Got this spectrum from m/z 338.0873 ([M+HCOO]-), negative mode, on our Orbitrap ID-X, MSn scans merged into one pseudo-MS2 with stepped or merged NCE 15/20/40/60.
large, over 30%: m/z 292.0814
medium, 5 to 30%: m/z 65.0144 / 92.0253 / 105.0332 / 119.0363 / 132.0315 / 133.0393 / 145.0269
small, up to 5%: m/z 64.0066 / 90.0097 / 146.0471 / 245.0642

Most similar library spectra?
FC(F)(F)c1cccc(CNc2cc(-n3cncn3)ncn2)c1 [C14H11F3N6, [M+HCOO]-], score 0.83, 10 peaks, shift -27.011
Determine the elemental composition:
C13H10F3N5
Proposed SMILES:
FC(F)(F)c1cccc(CNc2ncnc3[nH]ncc23)c1
